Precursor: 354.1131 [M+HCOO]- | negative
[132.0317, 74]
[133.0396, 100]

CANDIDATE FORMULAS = C14H19N3O3S (+0.6 ppm), C12H21F2N3S2 (+1.3 ppm), C11H17F2N3O5 (+4.1 ppm); 19 CHNOPSFCl formulas within 5 ppm
FORMULA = C14H19N3O3S
PRECURSOR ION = C15H20N3O5S-
SMILES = N1(S(C)(=O)=O)CCC(CNc2nc3ccccc3o2)CC1
INSTRUMENT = Orbitrap ID-X
COLLISION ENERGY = 60% (normalized)
